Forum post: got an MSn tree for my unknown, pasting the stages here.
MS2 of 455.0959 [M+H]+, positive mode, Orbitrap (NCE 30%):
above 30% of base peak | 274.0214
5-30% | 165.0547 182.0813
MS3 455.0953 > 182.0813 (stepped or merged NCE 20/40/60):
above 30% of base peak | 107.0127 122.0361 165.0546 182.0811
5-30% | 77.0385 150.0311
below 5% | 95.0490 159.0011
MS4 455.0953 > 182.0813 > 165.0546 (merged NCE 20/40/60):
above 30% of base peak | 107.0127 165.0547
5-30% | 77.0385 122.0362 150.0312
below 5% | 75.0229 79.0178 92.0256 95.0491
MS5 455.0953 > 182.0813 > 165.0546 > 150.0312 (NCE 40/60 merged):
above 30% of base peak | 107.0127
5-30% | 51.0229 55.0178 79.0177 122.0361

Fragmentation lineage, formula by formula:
C20H19N6O3S2+ -(C11H7N5S2)-> C9H12NO3+ -(H3N)-> C9H9O3+ -(CH3)-> C8H6O3+
FORMULA: C20H18N6O3S2
SMILES: COc1cccc(OC)c1C(=O)NC(=S)Nc1cccc(-c2nn3c(C)nnc3s2)c1
NAME: 2,6-dimethoxy-N-{[3-(3-methyl[1,2,4]triazolo[3,4-b][1,3,4]thiadiazol-6-yl)phenyl]carbamothioyl}benzamide
